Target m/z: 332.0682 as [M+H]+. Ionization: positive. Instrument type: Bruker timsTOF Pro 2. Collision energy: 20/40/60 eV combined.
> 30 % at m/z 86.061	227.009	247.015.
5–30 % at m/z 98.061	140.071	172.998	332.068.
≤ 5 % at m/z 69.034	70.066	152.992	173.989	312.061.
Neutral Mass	331.0602
Precursor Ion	C13H13F3N3O2S+
Fragments	247.015 C9H6F3N2OS+; 227.009 C9H5F2N2OS+; 172.998 C6H3F2N2S+; 98.061 C5H8NO+; 86.061 C4H8NO+
Formula	C13H12F3N3O2S
Rdbe	8
Groups	lactam, thiophene, trifluoromethyl
Smiles	O=C1CCCN1CCc1nc(-c2cscc2C(F)(F)F)no1
Name	1-(2-{3-[4-(trifluoromethyl)thiophen-3-yl]-1,2,4-oxadiazol-5-yl}ethyl)pyrrolidin-2-one
